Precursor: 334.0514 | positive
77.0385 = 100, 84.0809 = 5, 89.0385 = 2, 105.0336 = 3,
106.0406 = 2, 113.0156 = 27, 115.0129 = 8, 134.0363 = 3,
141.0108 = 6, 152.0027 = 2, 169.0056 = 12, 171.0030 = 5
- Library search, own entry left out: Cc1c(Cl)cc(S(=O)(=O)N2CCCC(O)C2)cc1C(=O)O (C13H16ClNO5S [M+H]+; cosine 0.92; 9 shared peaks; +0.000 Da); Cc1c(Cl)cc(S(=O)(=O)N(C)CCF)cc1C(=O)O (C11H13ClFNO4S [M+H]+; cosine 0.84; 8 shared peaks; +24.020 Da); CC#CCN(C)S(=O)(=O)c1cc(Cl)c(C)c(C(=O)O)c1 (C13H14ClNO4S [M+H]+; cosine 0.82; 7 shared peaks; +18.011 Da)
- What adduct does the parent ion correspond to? [M+H]+
- What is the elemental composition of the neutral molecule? C13H16ClNO5S
- Any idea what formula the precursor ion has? C13H17ClNO5S+
- Can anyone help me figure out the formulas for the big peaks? 169.0056 C8H6ClO2+, 113.0156 C6H6Cl+, 77.0385 C6H5+
- Can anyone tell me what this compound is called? rac-3-chloro-5-{[(2R,3R)-3-hydroxy-2-methylpyrrolidin-1-yl]sulfonyl}-2-methylbenzoic acid
- What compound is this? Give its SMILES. c1(C)c(Cl)cc(S(=O)(=O)N2CCC(O)C2C)cc1C(=O)O
- Which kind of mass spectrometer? Bruker timsTOF Pro 2
- CE: 60 eV
- Collision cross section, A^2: 171.9
